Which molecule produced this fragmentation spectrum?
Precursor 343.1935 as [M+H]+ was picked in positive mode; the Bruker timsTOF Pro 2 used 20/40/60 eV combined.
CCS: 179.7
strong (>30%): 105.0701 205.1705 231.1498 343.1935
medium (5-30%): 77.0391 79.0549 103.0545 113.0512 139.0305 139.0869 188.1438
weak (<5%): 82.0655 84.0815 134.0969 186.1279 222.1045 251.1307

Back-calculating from [M+H]+, 343.1935 - 1.0073 yields a neutral mass of 342.1862 Da.
Considering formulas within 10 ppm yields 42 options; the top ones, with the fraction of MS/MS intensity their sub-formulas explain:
C16H24F2N4O2 -1.5 ppm, 100%
C19H23FN4O +1.9 ppm, 100%
C17H28FN2O2P -3.0 ppm, 100%
C16H27FN4OS -8.0 ppm, 100%
Explained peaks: C19H23FN4O ties C16H24F2N4O2. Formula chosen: C19H23FN4O (+1.9 ppm, RDBE 10).
Product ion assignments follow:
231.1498 C14H19N2O+, loss of C5H5FN2
188.1438 C13H18N+, loss of C6H6FN3O
139.0869 C7H11N2O+, loss of C12H13FN2
113.0512 C5H6FN2+, loss of C14H18N2O
105.0701 C8H9+, loss of C11H15FN4O
103.0545 C8H7+, loss of C11H17FN4O
77.0391 C6H5+, loss of C13H19FN4O; phenyl
Explained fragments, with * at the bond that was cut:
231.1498 *C(=O)NCC1CCN(CCc2ccccc2)C1
188.1438 *CC1CCN(CCc2ccccc2)C1
139.0869 *CN1CCC(CNC(*)=O)C1
113.0512 *Nc1ccncc1F
Assigned: 1-(3-fluoropyridin-4-yl)-3-{[1-(2-phenylethyl)pyrrolidin-3-yl]methyl}urea / C19H23FN4O / O=C(NCC1CCN(CCc2ccccc2)C1)Nc1ccncc1F
